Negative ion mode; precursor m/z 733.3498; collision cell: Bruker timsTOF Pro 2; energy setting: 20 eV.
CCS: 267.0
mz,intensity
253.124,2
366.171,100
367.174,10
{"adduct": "[2M-H]-", "formula": "C22H25NO4", "rdbe": "11", "name": "4-(3-benzyl-4-phenylbutanoyl)morpholine-3-carboxylic acid", "smiles": "O=C(O)C1COCCN1C(=O)CC(Cc1ccccc1)Cc1ccccc1"}
